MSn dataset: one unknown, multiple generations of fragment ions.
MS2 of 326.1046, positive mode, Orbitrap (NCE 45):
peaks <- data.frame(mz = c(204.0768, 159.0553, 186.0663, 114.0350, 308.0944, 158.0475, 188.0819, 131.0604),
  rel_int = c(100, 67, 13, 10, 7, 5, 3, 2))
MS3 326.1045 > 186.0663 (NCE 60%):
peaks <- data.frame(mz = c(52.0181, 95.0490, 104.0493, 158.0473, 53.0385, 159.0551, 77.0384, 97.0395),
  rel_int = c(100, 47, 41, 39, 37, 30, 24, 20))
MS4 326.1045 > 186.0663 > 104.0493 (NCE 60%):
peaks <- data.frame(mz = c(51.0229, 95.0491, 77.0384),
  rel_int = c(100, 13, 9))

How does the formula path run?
C16H13FN5O2+ -(C6H5FN2O)-> C10H8N3O+ -(C3H2N2O)-> C7H6N+
adduct	[M+H]+
formula	C16H12FN5O2
smiles	Cc1cc(Oc2cncnc2)cc(C(=O)Nc2ccc(F)cn2)n1
name	Auglurant
